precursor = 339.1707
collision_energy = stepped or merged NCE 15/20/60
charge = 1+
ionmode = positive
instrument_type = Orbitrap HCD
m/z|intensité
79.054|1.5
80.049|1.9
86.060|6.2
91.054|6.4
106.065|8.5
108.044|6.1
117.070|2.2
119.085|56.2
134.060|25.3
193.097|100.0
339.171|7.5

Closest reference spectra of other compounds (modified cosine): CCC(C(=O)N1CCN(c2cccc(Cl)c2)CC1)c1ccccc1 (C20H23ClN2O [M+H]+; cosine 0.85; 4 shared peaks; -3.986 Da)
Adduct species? [M+H]+
Empirical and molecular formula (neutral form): C20H22N2O3
Precursor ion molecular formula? C20H23N2O3+
Which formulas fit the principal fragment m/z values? 193.097 C10H13N2O2+; 134.060 C8H8NO+; 119.085 C9H11+; 108.044 C6H6NO+; 106.065 C7H8N+; 91.054 C7H7+; 86.060 C4H8NO+
To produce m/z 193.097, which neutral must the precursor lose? C10H10O
What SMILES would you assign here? CNC(=O)C1CN(C(=O)Cc2cc(C)ccc2C)c2ccccc2O1
